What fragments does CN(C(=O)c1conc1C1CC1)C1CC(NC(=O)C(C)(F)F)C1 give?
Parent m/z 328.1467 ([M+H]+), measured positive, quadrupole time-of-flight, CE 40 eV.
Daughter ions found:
mz[68.014] = 171 / mz[70.066] = 37 / mz[80.050] = 86 / mz[84.081] = 66 / mz[94.066] = 164 / mz[96.009] = 48 / mz[108.045] = 999 / mz[110.062] = 22 / mz[114.072] = 102 / mz[136.040] = 381
mz[162.074] = 321 / mz[193.116] = 300
Collision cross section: 175.1
